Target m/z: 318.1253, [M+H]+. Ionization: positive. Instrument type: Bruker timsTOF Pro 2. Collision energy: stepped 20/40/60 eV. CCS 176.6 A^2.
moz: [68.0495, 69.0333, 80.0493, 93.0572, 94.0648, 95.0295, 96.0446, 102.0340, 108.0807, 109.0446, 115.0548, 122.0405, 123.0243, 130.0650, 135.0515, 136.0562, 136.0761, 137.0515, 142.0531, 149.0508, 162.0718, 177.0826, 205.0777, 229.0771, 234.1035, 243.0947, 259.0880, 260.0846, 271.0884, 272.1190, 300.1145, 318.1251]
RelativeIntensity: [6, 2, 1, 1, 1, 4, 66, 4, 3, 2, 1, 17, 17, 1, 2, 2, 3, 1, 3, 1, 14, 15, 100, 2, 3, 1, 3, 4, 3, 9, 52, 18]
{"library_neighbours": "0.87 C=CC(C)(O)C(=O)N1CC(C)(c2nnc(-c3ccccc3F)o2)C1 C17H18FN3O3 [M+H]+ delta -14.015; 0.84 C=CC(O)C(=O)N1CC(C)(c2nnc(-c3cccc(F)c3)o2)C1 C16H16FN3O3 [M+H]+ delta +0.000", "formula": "C16H16FN3O3", "fragments": "300.1145 C16H15FN3O2+, 272.1190 C15H15FN3O+, 260.0846 C13H11FN3O2+, 205.0777 C11H10FN2O+, 177.0826 C10H10FN2+, 96.0446 C5H6NO+, 95.0295 C6H4F+, 68.0495 C4H6N+", "neutral_losses": "H2O (water) to 300.1145", "smiles": "C=CC(O)C(=O)N1CC(C)(c2nnc(-c3ccccc3F)o2)C1"}
